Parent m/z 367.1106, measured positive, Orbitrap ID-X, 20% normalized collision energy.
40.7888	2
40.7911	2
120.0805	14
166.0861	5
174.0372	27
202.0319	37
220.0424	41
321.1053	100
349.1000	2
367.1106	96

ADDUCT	[M+H]+
FORMULA	C20H18N2O3S
DIAGNOSTIC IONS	120.0805 = phenylalanine immonium
SMILES	O=C(Cc1csc(-c2ccccc2)n1)NC(Cc1ccccc1)C(=O)O
